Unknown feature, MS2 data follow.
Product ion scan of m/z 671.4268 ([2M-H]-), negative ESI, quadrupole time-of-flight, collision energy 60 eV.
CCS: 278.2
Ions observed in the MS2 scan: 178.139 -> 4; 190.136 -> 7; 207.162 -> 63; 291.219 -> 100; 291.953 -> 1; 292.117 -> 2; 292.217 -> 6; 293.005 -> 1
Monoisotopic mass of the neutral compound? 336.2161. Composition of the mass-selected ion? C34H55N8O6-. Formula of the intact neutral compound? C17H28N4O3. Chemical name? 3-methyl-2-(4-{[5-(propan-2-yl)-1H-1,2,4-triazol-3-yl]methyl}piperidine-1-carbonyl)butanoic acid. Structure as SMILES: CC(C)c1nc(CC2CCN(C(=O)C(C(=O)O)C(C)C)CC2)n[nH]1.
